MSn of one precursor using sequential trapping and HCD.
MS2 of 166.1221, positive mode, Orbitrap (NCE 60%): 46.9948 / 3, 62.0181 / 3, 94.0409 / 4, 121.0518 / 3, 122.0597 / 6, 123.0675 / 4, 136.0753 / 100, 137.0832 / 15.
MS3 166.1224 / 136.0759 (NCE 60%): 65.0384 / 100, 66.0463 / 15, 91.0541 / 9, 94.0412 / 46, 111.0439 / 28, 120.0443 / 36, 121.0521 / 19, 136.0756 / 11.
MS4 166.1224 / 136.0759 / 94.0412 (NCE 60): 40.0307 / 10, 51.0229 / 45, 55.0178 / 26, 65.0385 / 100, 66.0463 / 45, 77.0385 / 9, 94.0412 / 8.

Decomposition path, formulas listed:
C10H16NO+, minus C2H6 gives C8H10NO+, minus C2H4N gives C6H6O+
Give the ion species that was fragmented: [M]+. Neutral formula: C10H16NO+. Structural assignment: [N+](C)(C)(CC)c1cccc(O)c1. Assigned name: edrophonium.
